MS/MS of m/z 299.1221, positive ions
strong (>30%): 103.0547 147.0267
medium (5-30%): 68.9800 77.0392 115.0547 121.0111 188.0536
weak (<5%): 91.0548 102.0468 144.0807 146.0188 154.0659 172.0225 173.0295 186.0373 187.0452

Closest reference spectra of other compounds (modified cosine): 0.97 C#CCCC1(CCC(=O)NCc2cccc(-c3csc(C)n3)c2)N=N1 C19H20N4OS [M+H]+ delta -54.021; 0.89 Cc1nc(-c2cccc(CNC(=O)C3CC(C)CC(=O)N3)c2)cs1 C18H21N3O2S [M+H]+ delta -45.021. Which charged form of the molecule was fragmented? [M+H]+. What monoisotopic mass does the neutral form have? 298.1140. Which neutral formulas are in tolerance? C14H19FN2O2S (-1.0 ppm), C17H18N2OS (+2.8 ppm), C13H24ClFO2S (-7.2 ppm); 36 CHNOPSFCl formulas within 10 ppm. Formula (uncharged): C17H18N2OS. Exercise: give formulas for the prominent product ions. 188.0536 C11H10NS+, 77.0392 C6H5+, 68.9800 C3HS+. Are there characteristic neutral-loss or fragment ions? 77.0392 = phenyl. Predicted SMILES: Cc1nc(-c2cccc(CNC(=O)C3CC=CC3)c2)cs1. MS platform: Bruker timsTOF Pro 2. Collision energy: 60 eV. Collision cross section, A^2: 167.3.
